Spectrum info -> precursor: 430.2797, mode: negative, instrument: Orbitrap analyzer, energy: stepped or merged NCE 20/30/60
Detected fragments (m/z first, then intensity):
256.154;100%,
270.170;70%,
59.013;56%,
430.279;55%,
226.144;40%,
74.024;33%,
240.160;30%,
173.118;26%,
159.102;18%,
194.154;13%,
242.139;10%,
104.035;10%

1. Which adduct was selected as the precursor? [M-H]-
2. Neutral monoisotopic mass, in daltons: 431.2883
3. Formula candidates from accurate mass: C23H42FNO3S (+0.1 ppm), C21H36F3N5O (-0.5 ppm), C24H35F2N5 (+2.1 ppm), C22H41NO7 (-3.1 ppm), C18H38ClN9O (-4.2 ppm); 17 CHNOPSFCl formulas within 5 ppm
4. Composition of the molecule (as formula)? C22H41NO7
5. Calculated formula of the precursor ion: C22H40NO7-
6. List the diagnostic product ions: 74.024 = glycinate, 59.013 = acetate or sugar cross-ring ion
7. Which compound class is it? Amino acids, peptides, and analogues
8. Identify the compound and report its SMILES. CCC(C)CCC(O)CC(=O)OC(CCCCC(C)C)CC(=O)NC(CO)C(=O)O
